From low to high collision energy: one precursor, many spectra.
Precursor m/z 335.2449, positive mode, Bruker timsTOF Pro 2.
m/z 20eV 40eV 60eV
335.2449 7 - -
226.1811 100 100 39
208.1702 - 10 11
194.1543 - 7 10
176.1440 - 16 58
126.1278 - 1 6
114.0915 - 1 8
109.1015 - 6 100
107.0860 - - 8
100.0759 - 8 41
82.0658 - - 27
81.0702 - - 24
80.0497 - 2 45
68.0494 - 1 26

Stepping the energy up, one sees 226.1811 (C13H24NO2+) lose its lead to 109.1015 (C8H13+).
adduct	[M+H]+
formula	C18H30N4O2
smiles	COC1CC(c2nnc3n2CCC3)N(CC2(O)CCC(C)CC2)C1
